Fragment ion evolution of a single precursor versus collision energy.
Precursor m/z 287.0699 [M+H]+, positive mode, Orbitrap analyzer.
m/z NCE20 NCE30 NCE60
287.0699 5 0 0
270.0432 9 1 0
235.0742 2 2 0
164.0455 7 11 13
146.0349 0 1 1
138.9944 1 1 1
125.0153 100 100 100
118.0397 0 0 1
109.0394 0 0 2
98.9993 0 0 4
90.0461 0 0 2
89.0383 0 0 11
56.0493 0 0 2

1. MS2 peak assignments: 125.0153 C7H6Cl+; 89.0383 C7H5+
2. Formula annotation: C14H11ClN4O
3. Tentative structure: O=C(NCc1cccc(Cl)c1)c1cc2ncccn2n1
